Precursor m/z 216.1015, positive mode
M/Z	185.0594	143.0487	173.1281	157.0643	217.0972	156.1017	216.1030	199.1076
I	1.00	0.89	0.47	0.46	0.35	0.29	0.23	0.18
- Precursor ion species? [M+H-H2O]+
- Formula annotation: C13H15NO3
- Precursor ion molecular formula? C13H14NO2+
- Label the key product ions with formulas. 185.0594 C12H9O2+, 157.0643 C11H9O+, 143.0487 C10H7O+
- Elucidated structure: CN1C(=O)CCC(C(=O)O)C1c1ccccc1
- Instrument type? Orbitrap ID-X
- Energy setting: NCE 20
